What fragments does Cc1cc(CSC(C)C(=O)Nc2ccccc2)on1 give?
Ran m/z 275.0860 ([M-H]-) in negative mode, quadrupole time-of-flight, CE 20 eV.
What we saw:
Mass | Intensity
--- | ---
275.086 | 69
241.099 | 16
188.072 | 28
182.028 | 4
178.033 | 9
148.082 | 8
148.076 | 22
146.060 | 13
128.018 | 17
127.010 | 5
122.062 | 24
115.023 | 100
92.051 | 91
86.992 | 4
73.983 | 4
73.011 | 3
